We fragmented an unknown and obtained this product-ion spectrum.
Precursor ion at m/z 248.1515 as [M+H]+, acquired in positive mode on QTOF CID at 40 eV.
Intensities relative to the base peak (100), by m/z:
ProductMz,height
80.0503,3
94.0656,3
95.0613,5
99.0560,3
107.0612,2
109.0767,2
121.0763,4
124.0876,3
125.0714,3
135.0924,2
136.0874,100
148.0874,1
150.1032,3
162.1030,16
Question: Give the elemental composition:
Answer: C12H17N5O
Question: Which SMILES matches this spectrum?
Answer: Cc1cc(N2CC(N3CCNC3=O)C2)nc(C)n1
Question: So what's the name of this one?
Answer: 1-[1-(2,6-dimethylpyrimidin-4-yl)azetidin-3-yl]imidazolidin-2-one
